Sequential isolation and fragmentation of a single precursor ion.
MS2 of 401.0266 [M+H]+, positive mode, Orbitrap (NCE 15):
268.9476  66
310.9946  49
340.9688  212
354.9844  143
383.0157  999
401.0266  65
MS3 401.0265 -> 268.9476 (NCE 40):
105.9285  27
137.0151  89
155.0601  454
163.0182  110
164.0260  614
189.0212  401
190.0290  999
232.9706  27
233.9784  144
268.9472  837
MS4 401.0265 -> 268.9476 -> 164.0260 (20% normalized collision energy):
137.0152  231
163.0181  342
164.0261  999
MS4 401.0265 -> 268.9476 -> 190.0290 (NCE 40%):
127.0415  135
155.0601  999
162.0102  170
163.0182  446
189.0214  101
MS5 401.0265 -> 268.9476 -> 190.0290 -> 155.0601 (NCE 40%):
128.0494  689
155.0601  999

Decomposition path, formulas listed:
C16H19BrClN2O3+ -(C6H12O3)-> C10H7BrClN2+
Provide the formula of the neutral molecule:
C16H18BrClN2O3
What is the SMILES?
CCOC(=O)c1nc(Br)n(C(C)C)c1C(O)c1ccc(Cl)cc1
